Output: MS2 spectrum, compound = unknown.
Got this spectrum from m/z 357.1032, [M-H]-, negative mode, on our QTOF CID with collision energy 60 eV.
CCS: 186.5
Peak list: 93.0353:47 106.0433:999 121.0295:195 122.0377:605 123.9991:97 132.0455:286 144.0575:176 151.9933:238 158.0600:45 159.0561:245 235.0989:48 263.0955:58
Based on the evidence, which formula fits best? C17H18N4O3S. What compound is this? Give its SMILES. COc1ccc(S(=O)(=O)Nc2cc(-c3ccncc3)nn2C)c(C)c1.
